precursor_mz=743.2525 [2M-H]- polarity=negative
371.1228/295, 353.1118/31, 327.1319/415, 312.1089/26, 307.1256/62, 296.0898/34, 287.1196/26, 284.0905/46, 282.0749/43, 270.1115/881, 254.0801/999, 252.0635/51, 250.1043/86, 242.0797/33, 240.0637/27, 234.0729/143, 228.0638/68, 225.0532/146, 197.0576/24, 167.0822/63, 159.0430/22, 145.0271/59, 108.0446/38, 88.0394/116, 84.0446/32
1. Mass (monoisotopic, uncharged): 372.1297
2. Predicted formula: C17H19F3N2O4
3. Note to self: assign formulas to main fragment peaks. 371.1228 C17H18F3N2O4-; 270.1115 C14H15F3NO-; 254.0801 C13H11F3NO-; 225.0532 C12H8F3O-; 88.0394 C3H6NO2-
4. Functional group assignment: carboxylic acid, amide, lactam, benzene ring, trifluoromethyl
5. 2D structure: CN(CC(=O)O)C(=O)C1CCC(=O)N(C)C1c1ccc(C(F)(F)F)cc1
6. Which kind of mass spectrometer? Bruker timsTOF Pro 2
7. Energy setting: 60 eV
8. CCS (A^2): 254.1
